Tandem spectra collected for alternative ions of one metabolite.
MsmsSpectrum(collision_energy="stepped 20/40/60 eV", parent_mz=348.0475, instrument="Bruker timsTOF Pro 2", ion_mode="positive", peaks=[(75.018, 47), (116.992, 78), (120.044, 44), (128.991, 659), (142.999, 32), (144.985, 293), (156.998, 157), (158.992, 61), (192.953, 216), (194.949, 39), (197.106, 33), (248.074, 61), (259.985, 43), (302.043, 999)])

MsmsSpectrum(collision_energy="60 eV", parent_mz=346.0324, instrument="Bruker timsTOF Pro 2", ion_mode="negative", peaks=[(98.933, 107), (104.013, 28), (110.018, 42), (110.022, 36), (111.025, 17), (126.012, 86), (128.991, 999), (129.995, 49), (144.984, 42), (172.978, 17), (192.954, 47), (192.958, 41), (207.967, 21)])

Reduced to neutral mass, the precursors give 347.0402 from 348.0475 as [M+H]+, 347.0397 from 346.0324 as [M-H]-.
Question: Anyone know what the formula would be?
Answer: C14H15ClFNO4S
Question: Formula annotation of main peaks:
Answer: from the [M+H]+ precursor, 302.043 C13H14ClFNO2S+; 248.074 C13H14NO2S+; 192.953 C6H3ClFO2S+; 128.991 C6H3ClF+; 120.044 C7H6NO+
Question: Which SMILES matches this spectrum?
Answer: O=C(O)C1C2CCCC2CN1S(=O)(=O)c1ccc(F)cc1Cl
